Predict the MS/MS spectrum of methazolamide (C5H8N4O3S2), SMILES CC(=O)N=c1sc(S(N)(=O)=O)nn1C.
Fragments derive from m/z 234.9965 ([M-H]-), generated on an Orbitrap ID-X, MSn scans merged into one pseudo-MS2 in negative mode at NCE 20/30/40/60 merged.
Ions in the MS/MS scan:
(234.9957 24) (C5H7N4O3S2-)
(129.0238 2)
(77.9650 74) (NO2S-)
(57.9752 100)
